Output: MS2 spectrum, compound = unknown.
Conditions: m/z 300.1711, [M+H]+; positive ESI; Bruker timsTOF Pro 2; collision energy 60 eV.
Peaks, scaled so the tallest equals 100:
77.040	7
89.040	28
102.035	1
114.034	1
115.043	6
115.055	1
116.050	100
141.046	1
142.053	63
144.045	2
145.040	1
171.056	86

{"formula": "C17H21N3O2", "smiles": "CC1CC(CO)CCN1C(=O)c1ccn(-c2ccccc2)n1", "name": "[(2S,4S)-2-methyl-1-(1-phenyl-1H-pyrazole-3-carbonyl)piperidin-4-yl]methanol"}
